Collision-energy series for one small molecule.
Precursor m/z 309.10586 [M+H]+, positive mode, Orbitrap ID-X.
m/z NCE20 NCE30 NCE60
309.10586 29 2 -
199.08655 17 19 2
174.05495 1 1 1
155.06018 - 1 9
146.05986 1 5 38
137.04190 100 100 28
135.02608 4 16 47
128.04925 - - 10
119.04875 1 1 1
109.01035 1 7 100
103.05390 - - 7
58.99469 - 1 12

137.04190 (C8H9S+) rules the low-energy spectrum, and 109.01035 (C6H5S+) rules the high-energy one.
{"fragments": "199.08655 C12H11N2O+; 137.04190 C8H9S+; 135.02608 C8H7S+; 128.04925 C9H6N+; 109.01035 C6H5S+; 58.99469 C2H3S+", "formula": "C18H16N2OS", "name": "N-[2-(Phenylsulfanyl)ethyl]-2-quinolinecarboxamide", "smiles": "c1ccc2ccc(C(=O)NCCSc3ccccc3)nc2c1"}
